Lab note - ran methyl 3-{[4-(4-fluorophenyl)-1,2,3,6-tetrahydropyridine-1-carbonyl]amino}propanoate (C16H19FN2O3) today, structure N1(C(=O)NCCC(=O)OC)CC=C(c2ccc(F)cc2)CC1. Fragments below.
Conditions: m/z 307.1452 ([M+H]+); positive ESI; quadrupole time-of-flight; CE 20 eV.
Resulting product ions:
104.0708:6 127.0505:4 147.0609:9 159.0769:7 161.0764:36 175.0558:14 176.0878:2 178.1033:4 204.0825:100 233.1089:8 275.1194:48 307.1459:17
